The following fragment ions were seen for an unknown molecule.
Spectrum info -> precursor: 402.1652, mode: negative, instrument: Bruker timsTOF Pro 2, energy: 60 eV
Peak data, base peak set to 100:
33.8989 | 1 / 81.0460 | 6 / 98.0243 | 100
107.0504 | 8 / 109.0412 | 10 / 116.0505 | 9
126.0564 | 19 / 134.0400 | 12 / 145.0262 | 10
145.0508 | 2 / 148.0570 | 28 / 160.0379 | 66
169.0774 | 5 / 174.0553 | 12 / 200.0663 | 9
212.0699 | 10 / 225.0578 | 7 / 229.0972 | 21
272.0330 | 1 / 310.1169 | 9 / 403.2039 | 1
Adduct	[M+HCOO]-
Neutral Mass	357.1664
Formula	C17H22F3N3O2
Rdbe	7
Smiles	O=C(NC1CCN(c2ccccc2C(F)(F)F)C1)NC1(CO)CCC1
